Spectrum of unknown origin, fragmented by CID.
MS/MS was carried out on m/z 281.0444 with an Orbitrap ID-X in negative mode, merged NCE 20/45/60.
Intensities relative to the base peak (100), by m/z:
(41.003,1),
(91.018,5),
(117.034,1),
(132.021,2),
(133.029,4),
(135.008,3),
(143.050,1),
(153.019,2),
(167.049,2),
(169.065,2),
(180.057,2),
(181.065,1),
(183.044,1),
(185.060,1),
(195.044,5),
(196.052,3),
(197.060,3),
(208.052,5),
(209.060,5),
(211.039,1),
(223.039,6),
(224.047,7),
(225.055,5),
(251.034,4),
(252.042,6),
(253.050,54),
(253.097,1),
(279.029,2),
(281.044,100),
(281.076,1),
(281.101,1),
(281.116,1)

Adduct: [M-H]-. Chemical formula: C16H10O5. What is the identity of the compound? Pseudobaptigenin. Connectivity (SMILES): O=c1c(-c2ccc3c(c2)OCO3)coc2cc(O)ccc12.
